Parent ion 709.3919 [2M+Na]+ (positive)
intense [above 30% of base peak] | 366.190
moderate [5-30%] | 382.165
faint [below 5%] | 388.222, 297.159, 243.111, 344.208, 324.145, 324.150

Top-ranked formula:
C18H25N5O2
Parent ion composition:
C36H50N10NaO4+
Inferred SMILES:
CCCOc1nc(C)ccc1C(=O)N1CCCC(Cn2ccnn2)C1
Instrument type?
Bruker timsTOF Pro 2
Collision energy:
20/40/60 eV combined
CCS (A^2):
257.2
